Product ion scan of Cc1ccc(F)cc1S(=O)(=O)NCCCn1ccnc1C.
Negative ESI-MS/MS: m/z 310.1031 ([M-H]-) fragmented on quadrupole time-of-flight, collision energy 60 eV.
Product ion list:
mz,intensity
81.0466,999
109.0464,161
64.9710,53
79.9817,43
63.9630,40
Ion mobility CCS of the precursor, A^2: 170.7
